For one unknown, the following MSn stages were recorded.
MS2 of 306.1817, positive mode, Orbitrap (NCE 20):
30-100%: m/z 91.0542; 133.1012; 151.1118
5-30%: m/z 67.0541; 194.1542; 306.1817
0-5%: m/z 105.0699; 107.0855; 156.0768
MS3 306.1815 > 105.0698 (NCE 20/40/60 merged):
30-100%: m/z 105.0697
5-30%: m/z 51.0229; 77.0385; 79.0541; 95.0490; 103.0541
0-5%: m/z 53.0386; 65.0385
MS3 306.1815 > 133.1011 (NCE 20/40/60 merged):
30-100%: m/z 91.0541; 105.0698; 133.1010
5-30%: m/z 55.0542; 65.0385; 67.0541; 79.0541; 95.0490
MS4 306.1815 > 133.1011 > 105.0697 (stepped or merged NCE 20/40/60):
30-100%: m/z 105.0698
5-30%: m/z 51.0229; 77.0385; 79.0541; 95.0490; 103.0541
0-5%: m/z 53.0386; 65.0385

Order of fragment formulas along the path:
C16H24N3O3+ -(C8H15N3O3)-> C8H9+
C16H24N3O3+ -(C6H11N3O3)-> C10H13+ -(C2H4)-> C8H9+
{"adduct": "[M+H]+", "formula": "C16H23N3O3", "smiles": "O=C(NCCn1ccc(=O)[nH]c1=O)C1CC1C1CCCCC1"}
